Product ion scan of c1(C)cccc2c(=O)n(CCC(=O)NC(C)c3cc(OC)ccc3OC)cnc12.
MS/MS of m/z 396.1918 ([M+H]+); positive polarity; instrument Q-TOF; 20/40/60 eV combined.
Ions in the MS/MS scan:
- major (>30%): 150.068	165.092	396.192
- moderate (5-30%): 105.071	135.045	161.072	215.083
- minor (<5%): 77.040	79.056	103.055	120.058	135.081
CCS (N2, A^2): 185.5
